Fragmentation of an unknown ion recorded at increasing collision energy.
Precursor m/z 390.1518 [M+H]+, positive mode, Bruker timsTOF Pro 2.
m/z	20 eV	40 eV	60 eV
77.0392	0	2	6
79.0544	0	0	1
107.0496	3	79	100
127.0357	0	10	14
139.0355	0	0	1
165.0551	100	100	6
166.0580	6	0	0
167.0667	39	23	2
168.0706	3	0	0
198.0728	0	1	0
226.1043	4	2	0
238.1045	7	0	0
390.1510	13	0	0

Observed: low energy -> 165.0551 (C9H9O3+) base peak; high energy -> 107.0496 (C7H7O+) base peak.
formula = C21H21F2NO4
smiles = C(=O)(O)COc1ccc(CN(C)C(=O)C2(c3c(F)cccc3F)CCC2)cc1
